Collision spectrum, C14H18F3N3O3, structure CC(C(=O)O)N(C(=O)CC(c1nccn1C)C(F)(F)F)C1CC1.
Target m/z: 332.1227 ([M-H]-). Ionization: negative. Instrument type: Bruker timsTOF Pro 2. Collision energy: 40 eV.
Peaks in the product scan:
strong (>30%): 128.0717 [C6H10NO2-]
medium (5-30%): 73.0295 [C3H5O2-] 198.0671
weak (<5%): 183.0376 [C8H5F2N2O-] 100.0399 [C4H6NO2-] 228.1145 [C13H14N3O-] 171.0573 164.0396 [C8H5FN2O-] 172.0642 [C10H8N2O-] 159.0434
